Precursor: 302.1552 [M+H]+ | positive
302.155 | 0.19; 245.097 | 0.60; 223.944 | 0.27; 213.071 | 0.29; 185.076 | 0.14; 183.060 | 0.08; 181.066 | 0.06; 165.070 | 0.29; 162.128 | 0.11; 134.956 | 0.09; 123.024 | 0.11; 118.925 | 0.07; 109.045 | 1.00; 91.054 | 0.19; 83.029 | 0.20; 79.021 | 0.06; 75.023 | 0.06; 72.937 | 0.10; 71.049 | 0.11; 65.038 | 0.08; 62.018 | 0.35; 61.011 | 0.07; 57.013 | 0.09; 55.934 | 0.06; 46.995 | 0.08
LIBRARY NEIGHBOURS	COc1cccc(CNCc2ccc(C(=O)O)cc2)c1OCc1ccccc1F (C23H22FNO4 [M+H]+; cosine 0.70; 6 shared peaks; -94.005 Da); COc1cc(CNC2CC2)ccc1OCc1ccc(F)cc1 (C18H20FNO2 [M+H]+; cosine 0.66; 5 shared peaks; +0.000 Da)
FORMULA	C18H20FNO2
FRAGMENTS	245.097 C15H14FO2+; 213.071 C14H10FO+; 185.076 C13H10F+; 165.070 C13H9+; 162.128 C11H16N+; 123.024 C7H4FO+; 109.045 C7H6F+; 91.054 C7H7+
GROUPS	methoxy; secondary amine; benzene ring; aryl fluoride
NAME	N-{2-[(2-fluorobenzyl)oxy]-3-methoxybenzyl}cyclopropanamine
SMILES	COc1cccc(CNC2CC2)c1OCc1ccccc1F
INSTRUMENT	Orbitrap ID-X, MSn scans merged into one pseudo-MS2
COLLISION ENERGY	NCE 15/20/30/40/60 merged
